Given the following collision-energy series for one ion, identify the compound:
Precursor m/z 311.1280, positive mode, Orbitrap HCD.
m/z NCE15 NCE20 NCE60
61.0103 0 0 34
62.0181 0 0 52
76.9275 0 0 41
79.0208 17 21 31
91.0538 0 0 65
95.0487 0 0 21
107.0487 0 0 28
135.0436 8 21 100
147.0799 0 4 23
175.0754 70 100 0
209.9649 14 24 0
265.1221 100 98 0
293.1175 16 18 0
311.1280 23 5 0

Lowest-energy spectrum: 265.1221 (C18H17O2+) on top. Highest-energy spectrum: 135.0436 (C8H7O2+) on top.
Adduct	[M+H-H2O]+
Formula	C19H20O5
Class	Phenylpropanoids and polyketides / Stilbenes
Smiles	COc1ccccc1C(=O)C(CCC(=O)O)c1ccccc1OC
